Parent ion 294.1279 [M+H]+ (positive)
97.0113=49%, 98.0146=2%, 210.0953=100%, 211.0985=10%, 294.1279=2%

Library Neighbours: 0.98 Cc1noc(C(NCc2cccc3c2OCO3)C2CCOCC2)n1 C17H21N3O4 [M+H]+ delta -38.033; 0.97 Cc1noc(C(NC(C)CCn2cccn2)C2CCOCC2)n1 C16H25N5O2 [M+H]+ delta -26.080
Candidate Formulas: C8H18F3N3O5 (+2.6 ppm), C14H19N3O2S (+2.8 ppm), C16H17F2NO2 (-7.2 ppm); 27 CHNOPSFCl formulas within 10 ppm
Formula: C14H19N3O2S
Fragments: 210.0953 C11H16NOS+, 97.0113 C5H5S+
Groups: secondary amine; thiophene
Smiles: Cc1noc(C(NCc2ccsc2)C2CCOCC2)n1
Instrument: Bruker timsTOF Pro 2
Collision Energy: 20 eV
Ccs: 165.0
